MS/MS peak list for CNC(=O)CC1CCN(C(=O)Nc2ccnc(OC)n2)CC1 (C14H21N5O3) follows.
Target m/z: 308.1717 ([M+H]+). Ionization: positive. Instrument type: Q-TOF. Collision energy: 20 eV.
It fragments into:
below 5%:
140.108 [C8H14NO+], 308.173 [C14H22N5O3+]
5-30%:
126.092 [C7H12NO+], 183.114 [C9H15N2O2+]
above 30% of base peak:
152.046 [C6H6N3O2+], 157.135 [C8H17N2O+]
